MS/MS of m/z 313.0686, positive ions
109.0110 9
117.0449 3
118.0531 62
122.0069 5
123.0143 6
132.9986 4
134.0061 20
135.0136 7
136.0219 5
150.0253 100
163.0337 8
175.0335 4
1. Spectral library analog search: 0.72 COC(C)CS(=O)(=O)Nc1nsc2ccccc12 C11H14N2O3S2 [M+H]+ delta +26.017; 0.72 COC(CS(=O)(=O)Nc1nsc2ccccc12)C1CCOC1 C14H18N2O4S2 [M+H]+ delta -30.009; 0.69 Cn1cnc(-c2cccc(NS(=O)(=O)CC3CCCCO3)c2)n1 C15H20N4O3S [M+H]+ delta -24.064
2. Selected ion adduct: [M+H]+
3. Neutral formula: C13H16N2O3S2
4. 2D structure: O=S(=O)(CCOCC1CC1)Nc1nsc2ccccc12
5. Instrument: Bruker timsTOF Pro 2
6. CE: 60 eV
7. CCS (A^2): 164.7
